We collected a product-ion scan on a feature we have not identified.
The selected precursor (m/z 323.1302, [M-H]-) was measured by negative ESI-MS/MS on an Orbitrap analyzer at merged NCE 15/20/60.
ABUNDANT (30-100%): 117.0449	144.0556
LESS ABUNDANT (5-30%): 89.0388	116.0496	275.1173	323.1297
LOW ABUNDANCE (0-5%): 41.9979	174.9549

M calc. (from [M-H]-): 323.1302 + 1.0073 = 324.1375 Da
5 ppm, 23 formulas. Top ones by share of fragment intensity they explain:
C21H16N4 -0.1 ppm, 88%
C13H20N6O2S +1.9 ppm, 89%
C18H17FN4O -3.6 ppm, 99%
Assigned: C18H17FN4O; ppm error -3.6; rings + double bonds 12.
What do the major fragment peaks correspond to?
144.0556 C8H6N3-, loss of C10H10FNO
116.0496 C8H6N-, loss of C10H10FN3O
89.0388 C7H5-, loss of C11H11FN4O
Fragment-to-structure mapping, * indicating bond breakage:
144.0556 *n1cc(-c2ccccc2)nn1
89.0388 *c1cccc(C)c1*
ID: Cc1cccc(C(=O)NCCn2cc(-c3ccccc3)nn2)c1F  FORMULA: C18H17FN4O
